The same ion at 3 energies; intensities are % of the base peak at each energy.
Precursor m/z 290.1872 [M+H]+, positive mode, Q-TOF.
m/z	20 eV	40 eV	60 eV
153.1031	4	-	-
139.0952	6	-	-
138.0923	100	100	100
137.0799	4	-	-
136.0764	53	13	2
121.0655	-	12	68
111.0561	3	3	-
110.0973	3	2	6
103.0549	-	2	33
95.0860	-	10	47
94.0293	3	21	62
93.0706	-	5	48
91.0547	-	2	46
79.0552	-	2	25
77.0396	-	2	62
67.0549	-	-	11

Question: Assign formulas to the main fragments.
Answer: 138.0923 C8H12NO+; 136.0764 C8H10NO+; 121.0655 C8H9O+; 103.0549 C8H7+; 95.0860 C7H11+; 94.0293 C5H4NO+; 93.0706 C7H9+; 91.0547 C7H7+
Question: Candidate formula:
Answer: C16H23N3O2
Question: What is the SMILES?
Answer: CC(C)n1cccc1C(=O)NC12CCCCC1NC(=O)C2
Question: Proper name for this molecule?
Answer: rac-N-[(3aR,7aS)-2-oxo-octahydro-1H-indol-3a-yl]-1-(propan-2-yl)-1H-pyrrole-2-carboxamide
